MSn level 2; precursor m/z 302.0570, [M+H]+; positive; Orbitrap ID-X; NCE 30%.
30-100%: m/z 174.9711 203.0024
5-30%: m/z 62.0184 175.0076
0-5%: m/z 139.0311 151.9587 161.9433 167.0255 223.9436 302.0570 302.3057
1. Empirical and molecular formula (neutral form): C11H13Cl2N5O
2. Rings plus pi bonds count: 7
3. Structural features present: benzene ring, aryl chloride
4. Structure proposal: CCOc1c(Cl)cc(Cl)cc1CNc1nnnn1C
